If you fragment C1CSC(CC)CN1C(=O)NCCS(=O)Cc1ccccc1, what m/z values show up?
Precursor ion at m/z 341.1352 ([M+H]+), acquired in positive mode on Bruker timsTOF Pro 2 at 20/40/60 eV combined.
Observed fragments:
data = [(87.027,2),(91.055,30),(99.056,4),(104.017,3),(115.058,4),(116.017,2),(117.012,7),(132.085,24),(145.044,14),(158.064,5),(173.074,2),(201.106,100),(210.059,6),(323.125,2),(341.136,7)]
